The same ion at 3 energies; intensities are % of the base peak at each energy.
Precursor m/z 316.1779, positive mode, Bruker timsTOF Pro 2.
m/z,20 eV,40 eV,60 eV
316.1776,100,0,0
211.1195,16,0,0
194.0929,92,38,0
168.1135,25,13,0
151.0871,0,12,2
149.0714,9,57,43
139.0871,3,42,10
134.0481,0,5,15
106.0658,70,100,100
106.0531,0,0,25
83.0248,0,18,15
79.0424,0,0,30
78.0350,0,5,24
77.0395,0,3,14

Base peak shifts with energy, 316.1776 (C16H22N5O2+) first, then 106.0658 (C7H8N+) at the top of the ramp.
Q: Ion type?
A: [M+H]+
Q: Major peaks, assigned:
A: 211.1195 C9H15N4O2+, 194.0929 C9H12N3O2+, 168.1135 C8H14N3O+, 151.0871 C8H11N2O+, 149.0714 C8H9N2O+, 139.0871 C7H11N2O+, 106.0658 C7H8N+, 106.0531 C6H6N2+
Q: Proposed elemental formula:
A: C16H21N5O2
Q: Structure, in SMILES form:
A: C1(c2nc(C)no2)CCCN(C(=O)NC(C)c2cccnc2)C1
Q: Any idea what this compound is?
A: 3-(3-methyl-1,2,4-oxadiazol-5-yl)-N-[1-(pyridin-3-yl)ethyl]piperidine-1-carboxamide
